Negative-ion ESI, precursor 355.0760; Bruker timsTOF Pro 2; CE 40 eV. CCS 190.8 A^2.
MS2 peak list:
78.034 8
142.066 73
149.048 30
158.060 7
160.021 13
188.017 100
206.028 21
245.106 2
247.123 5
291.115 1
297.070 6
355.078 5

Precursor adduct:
[M-H]-
Computed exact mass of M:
356.0831
Interpreted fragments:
188.017 C10H6NOS-, 149.048 C8H7NO2-, 142.066 C10H8N-
Which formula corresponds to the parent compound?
C18H16N2O4S
Calculate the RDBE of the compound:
12
Functional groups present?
carboxylic acid; aniline nitrogen; sulfonamide; benzene ring; pyridine
What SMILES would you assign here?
c12cccnc1ccc(C)c2S(=O)(=O)Nc1ccc(CC(=O)O)cc1
